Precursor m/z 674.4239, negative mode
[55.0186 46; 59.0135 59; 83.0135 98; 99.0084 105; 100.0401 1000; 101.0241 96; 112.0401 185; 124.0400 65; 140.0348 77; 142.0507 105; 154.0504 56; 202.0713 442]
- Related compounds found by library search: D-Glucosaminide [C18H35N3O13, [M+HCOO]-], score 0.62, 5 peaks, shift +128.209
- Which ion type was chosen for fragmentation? [M-H]-
- Neutral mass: 675.4346
- What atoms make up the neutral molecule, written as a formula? C38H61NO9
- Annotate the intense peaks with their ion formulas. 202.0713 C8H12NO5-, 142.0507 C6H8NO3-, 112.0401 C5H6NO2-, 100.0401 C4H6NO2-, 99.0084 C4H3O3-
- Double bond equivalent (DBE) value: 9
- So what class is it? Lipids and lipid-like molecules > Prenol lipids > Terpene glycosides
- Anyone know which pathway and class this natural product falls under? Terpenoids > Triterpenoids
- Suggested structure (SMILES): CC(=O)NC1C(OC2CCC3(C)C(CCC4(C)C3CC=C3C5CC(C)(C)CCC5(C(=O)O)C(O)CC34C)C2(C)C)OC(CO)C(O)C1O
- Genus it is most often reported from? Tetrapleura
- Instrument: Orbitrap ID-X
- Collision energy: 45% (normalized)
